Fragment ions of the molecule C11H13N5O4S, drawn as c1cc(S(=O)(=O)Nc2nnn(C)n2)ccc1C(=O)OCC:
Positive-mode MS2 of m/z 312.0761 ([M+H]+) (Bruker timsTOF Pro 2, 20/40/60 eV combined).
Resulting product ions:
strong [>30%]: 168.996, 197.028, 202.073, 284.045, 312.077
medium [5-30%]: 75.024, 99.055, 103.018, 113.006, 121.029, 141.001, 266.035
